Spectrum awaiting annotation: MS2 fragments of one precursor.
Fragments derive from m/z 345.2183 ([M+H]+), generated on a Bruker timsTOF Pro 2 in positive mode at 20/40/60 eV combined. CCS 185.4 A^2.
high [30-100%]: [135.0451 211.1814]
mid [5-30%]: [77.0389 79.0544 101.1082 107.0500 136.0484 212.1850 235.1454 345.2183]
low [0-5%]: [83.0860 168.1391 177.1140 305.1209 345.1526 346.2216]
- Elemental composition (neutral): C20H28N2O3
- Any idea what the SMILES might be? Cc1cc(C(=O)N2CCCN(C(=O)CC3CCCC3)CC2)ccc1O
